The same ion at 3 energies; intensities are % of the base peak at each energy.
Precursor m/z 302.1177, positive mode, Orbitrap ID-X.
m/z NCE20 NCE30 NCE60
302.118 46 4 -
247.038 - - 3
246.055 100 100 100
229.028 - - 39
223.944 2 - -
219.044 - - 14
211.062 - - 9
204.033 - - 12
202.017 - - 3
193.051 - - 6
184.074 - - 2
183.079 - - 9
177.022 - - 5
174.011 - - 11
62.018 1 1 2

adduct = [M+H]+
fragments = 246.055 C11H9ClN5+; 229.028 C11H6ClN4+
formula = C15H16ClN5
class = Azoles / Pyrazoles
smiles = CC(C)(C)n1nc(-c2ccc(Cl)cc2)c2c(N)ncnc21
